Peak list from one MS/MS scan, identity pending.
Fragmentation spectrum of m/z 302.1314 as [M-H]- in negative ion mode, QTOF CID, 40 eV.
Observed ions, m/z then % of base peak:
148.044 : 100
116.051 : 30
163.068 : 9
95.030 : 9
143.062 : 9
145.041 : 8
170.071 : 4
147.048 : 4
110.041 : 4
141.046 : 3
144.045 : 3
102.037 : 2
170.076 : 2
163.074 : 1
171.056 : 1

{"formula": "C16H18FN3O2", "smiles": "Cc1c(NC(=O)C(O)C2CCC2)cnn1-c1ccccc1F"}
